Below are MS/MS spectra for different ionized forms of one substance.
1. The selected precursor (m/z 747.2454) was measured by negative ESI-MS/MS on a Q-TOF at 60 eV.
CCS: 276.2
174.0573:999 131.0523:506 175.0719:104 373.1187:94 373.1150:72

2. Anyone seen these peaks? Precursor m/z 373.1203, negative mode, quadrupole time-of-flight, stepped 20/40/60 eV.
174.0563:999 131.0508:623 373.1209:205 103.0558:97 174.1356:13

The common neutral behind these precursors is 374.1263 from 747.2454 as [2M-H]-; 374.1276 from 373.1203 as [M-H]-.
{"formula": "C22H18N2O4", "fragments": "from the [2M-H]- precursor, 373.1187 C22H17N2O4-, 174.0573 C10H8NO2-", "smiles": "O=C(NCc1ccc(NC(=O)c2ccco2)cc1)C1=Cc2ccccc2OC1"}
